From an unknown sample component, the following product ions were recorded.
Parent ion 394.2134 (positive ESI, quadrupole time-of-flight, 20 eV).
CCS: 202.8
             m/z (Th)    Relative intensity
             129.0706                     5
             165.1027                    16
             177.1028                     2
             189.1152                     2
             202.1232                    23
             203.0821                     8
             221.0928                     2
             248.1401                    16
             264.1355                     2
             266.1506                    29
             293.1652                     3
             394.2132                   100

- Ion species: [M+H]+
- Determine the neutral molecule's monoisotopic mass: 393.2052
- Major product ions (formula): 293.1652 C19H21N2O+; 266.1506 C13H20N3O3+; 248.1401 C13H18N3O2+; 203.0821 C11H11N2O2+; 202.1232 C13H16NO+; 165.1027 C9H13N2O+; 129.0706 C10H9+
- The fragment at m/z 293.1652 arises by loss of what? C4H7NO2
- What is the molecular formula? C23H27N3O3
- Predicted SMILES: CN(C)C(=O)c1cccc(NC(=O)CN2CCOC3(CCc4ccccc43)C2)c1
